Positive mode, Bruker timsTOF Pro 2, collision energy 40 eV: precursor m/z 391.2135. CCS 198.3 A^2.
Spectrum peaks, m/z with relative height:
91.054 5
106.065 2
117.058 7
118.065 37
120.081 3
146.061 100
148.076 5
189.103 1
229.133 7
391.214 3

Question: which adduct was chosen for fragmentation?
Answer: [M+H]+
Question: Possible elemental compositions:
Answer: C14H28FN8O2P (+1.4 ppm), C23H26N4O2 (+1.7 ppm), C18H34F4S2 (+6.2 ppm); 77 CHNOPSFCl formulas within 10 ppm
Question: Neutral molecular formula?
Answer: C23H26N4O2
Question: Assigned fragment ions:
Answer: 146.061 C9H8NO+; 118.065 C8H8N+; 117.058 C8H7N+
Question: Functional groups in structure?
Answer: amide; pyridine; piperazine
Question: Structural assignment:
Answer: CC1CN(C(=O)c2cccnc2C2CC2)CCN1C(=O)c1cccnc1C1CC1
